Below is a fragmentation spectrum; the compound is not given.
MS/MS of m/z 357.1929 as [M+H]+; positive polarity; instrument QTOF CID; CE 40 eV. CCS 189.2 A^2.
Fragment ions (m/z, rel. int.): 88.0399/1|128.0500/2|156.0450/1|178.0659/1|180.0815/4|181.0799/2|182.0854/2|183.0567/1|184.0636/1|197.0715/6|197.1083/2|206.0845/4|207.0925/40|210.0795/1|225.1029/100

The [M+H]+ assignment implies a neutral mass of 357.1929 - 1.0073 = 356.1856 Da.
Tolerance 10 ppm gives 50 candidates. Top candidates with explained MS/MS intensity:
C19H24N4O3 +2.2 ppm, 99%
C11H28N6O5S +4.0 ppm, 97%
C17H21FN8 -4.8 ppm, 98%
The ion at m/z 183.0567 discriminates the candidates: C19H24N4O3 gives C11H7N2O+, while C17H21FN8 offers no subformula.
Consensus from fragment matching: C19H24N4O3 (+2.2 ppm error, RDBE 10).
Fragment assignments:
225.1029 C14H13N2O+, loss of C5H12N2O2
207.0925 C14H11N2+, loss of C5H14N2O3
206.0845 C14H10N2+, loss of C5H15N2O3
197.0715 C12H9N2O+, loss of C7H16N2O2
180.0815 C13H10N+, loss of C6H15N3O3
Pretty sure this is CCOC(=O)NCCNC(=O)c1cc2ccccc2nc1N1CCCC1 - formula checks out as C19H24N4O3.
